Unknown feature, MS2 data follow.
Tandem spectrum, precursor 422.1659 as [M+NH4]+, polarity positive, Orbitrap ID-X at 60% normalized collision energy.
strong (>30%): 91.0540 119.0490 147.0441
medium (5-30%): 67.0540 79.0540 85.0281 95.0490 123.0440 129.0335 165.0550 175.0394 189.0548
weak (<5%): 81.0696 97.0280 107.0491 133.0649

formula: C17H24O11
smiles: COC(=O)C1=COC(OC2OC(CO)C(O)C(O)C2O)C2C1C=CC2(O)CO
name: Gardenoside
main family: Rubiaceae
